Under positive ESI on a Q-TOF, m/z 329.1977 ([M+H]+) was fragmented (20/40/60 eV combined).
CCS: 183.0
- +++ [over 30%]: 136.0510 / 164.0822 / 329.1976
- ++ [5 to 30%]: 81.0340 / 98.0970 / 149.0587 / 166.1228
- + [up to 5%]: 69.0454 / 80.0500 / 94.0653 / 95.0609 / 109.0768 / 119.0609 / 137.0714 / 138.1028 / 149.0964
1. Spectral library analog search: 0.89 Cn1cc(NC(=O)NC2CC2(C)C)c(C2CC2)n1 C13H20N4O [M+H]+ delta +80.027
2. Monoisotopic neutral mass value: 328.1899
3. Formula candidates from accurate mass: C9H26FN8O2P (+1.2 ppm), C12H30Cl2N6 (-1.5 ppm), C18H24N4O2 (+1.5 ppm), C16H23F3N4 (+9.0 ppm); 30 CHNOPSFCl formulas within 10 ppm
4. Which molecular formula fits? C18H24N4O2
5. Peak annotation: 166.1228 C10H16NO+, 164.0822 C8H10N3O+, 136.0510 C6H6N3O+, 98.0970 C6H12N+, 81.0340 C5H5O+
6. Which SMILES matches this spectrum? Cn1cc(NC(=O)N2CCCCCC2c2ccco2)c(C2CC2)n1
